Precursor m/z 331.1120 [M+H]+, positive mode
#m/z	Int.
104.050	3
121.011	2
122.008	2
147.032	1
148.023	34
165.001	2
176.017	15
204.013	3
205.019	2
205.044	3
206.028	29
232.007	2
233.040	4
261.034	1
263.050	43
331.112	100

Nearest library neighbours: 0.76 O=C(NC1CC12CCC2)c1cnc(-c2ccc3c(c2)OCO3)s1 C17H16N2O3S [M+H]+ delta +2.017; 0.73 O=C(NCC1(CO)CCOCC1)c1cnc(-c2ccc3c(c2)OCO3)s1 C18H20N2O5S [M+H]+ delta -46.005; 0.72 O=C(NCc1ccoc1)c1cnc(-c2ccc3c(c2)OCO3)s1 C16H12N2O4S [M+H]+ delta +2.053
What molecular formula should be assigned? C17H18N2O3S
Which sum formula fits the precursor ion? C17H19N2O3S+
Product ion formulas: 263.050 C12H11N2O3S+; 233.040 C11H9N2O2S+; 206.028 C10H8NO2S+; 176.017 C9H6NOS+; 148.023 C8H6NS+
Identify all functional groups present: amide; benzene ring; thiazole
Structure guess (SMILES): CC(C1CC1)N(C)C(=O)c1cnc(-c2ccc3c(c2)OCO3)s1
Which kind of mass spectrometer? Bruker timsTOF Pro 2
Collision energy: stepped 20/40/60 eV
CCS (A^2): 179.9
